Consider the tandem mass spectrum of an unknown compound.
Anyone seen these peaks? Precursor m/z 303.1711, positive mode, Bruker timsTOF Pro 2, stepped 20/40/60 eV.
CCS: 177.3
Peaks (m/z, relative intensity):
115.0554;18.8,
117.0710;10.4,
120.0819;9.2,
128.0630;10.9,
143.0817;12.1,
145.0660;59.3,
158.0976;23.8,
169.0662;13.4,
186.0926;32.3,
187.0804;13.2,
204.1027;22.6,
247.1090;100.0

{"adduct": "[M+H]+", "neutral_mass": "302.1630", "precursor_ion": "C17H23N2O3+", "fragments": "247.1090 C13H15N2O3+; 204.1027 C12H14NO2+; 186.0926 C12H12NO+; 169.0662 C12H9O+; 158.0976 C11H12N+", "neutral_losses": "C4H8 (butene) to 247.1090", "formula": "C17H22N2O3", "rdbe": "8", "groups": "ester; urea; benzene ring", "smiles": "CC1=C(C(=O)OC(C)(C)C)C(c2ccc(C)cc2)NC(=O)N1", "name": "tert-butyl 6-methyl-4-(4-methylphenyl)-2-oxo-1,2,3,4-tetrahydropyrimidine-5-carboxylate"}
